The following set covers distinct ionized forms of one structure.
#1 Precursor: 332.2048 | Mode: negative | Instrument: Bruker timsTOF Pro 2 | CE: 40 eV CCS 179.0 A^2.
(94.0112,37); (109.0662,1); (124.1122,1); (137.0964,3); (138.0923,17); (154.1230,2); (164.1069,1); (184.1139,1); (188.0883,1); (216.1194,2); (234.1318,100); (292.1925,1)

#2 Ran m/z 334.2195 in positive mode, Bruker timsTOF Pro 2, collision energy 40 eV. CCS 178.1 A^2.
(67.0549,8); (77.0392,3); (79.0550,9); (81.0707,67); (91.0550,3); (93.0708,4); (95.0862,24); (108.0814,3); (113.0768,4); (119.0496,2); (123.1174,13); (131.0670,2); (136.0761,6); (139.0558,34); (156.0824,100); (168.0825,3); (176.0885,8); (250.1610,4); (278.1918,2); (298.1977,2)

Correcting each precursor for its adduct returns 333.2121 from 332.2048 as [M-H]-; 333.2122 from 334.2195 as [M+H]+.
{"formula": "C17H29F2NO3", "fragments": "from the [M-H]- precursor, 234.1318 C11H18F2NO2-; 138.0923 C8H12NO-; 137.0964 C9H13O-; 94.0112 C2H2F2NO-", "smiles": "O=C(NC(CCO)C1CCCCC1)C(F)(F)C1(O)CCCCC1"}
